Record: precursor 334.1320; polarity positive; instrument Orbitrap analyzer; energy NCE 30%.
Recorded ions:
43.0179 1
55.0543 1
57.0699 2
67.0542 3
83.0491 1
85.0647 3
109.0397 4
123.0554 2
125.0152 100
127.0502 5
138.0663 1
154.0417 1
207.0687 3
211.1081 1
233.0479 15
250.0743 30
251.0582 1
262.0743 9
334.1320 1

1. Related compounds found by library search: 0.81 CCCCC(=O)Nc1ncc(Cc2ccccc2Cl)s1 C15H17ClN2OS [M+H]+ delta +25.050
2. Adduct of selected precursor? [M+H]+
3. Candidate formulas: C17H20ClN3O2 (+1.0 ppm), C14H21ClFN3O3 (-2.5 ppm), C15H19N5O2S (-3.7 ppm), C12H20ClF4N3O (+4.9 ppm); 26 CHNOPSFCl formulas within 5 ppm
4. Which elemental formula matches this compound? C17H20ClN3O2
5. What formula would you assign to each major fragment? 262.0743 C13H13ClN3O+, 250.0743 C12H13ClN3O+, 233.0479 C12H10ClN2O+, 125.0152 C7H6Cl+, 109.0397 C5H5N2O+
6. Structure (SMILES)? Cc1cc(C(=O)NCc2ccccc2Cl)n(C2CCOCC2)n1
